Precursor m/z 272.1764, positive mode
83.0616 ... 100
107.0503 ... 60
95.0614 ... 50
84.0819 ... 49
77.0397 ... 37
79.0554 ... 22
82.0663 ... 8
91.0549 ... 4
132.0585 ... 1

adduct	[M+H]+
candidate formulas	C8H23ClFN7 (+1.4 ppm), C16H21N3O (+2.4 ppm), C15H26ClNO (-4.3 ppm), C10H23F2N3O3 (-6.0 ppm); 9 CHNOPSFCl formulas within 10 ppm
formula	C16H21N3O
precursor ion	C16H22N3O+
fragments	107.0503 C7H7O+; 95.0614 C5H7N2+; 91.0549 C7H7+; 84.0819 C5H10N+; 83.0616 C4H7N2+; 82.0663 C5H8N+; 79.0554 C6H7+; 77.0397 C6H5+
groups	tertiary amine; benzene ring; imidazole
smiles	Cn1cncc1CN1Cc2ccccc2OC(C)(C)C1
instrument	Bruker timsTOF Pro 2
collision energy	60 eV
ccs	167.1
